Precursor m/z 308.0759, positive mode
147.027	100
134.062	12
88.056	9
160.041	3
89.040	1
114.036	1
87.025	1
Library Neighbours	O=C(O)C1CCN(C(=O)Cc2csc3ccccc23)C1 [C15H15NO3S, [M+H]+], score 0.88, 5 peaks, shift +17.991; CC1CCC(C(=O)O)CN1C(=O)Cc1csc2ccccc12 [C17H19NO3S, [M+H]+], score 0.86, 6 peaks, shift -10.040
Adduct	[M+H]+
Candidate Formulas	C9H20Cl2FN3OS (-0.6 ppm), C15H14FNO3S (+2.5 ppm), C12H18FNO3S2 (-8.4 ppm), C8H15F2NO9 (-9.3 ppm); 58 CHNOPSFCl formulas within 10 ppm
Formula	C15H14FNO3S
Fragments	160.041 C6H7FNO3+; 88.056 C4H7FN+
Smiles	O=C(Cc1csc2ccccc12)N1CCC(F)(C(=O)O)C1
Name	1-[2-(1-benzothiophen-3-yl)acetyl]-3-fluoropyrrolidine-3-carboxylic acid
Instrument	Bruker timsTOF Pro 2
Collision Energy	40 eV
Ccs	169.9
